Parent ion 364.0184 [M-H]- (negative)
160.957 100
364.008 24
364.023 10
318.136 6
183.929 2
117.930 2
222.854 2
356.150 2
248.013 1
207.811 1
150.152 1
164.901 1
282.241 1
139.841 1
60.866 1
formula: C14H17Cl2NO4S
fragments: 160.957 C6H3Cl2O-
groups: amide; sulfone; benzene ring; aryl chloride
smiles: CC(Oc1ccc(Cl)cc1Cl)C(=O)NC1CCS(=O)(=O)CC1
instrument: Bruker timsTOF Pro 2
collision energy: 20 eV
ccs: 189.2
